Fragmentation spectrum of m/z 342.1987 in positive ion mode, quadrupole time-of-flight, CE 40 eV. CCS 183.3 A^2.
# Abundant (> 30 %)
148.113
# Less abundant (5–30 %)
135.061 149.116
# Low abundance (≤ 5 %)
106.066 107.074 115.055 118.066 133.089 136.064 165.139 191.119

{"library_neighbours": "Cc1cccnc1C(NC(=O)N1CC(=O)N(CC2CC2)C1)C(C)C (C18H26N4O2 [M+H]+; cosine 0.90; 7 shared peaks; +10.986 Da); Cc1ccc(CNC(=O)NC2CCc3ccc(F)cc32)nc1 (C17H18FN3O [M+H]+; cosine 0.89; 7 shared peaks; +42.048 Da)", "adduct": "[M+H]+", "neutral_mass": "341.1903", "formula": "C20H24FN3O", "smiles": "Cc1cccnc1C(NC(=O)NC1CCc2cc(F)ccc21)C(C)C", "name": "3-(5-fluoro-2,3-dihydro-1H-inden-1-yl)-1-[2-methyl-1-(3-methylpyridin-2-yl)propyl]urea"}
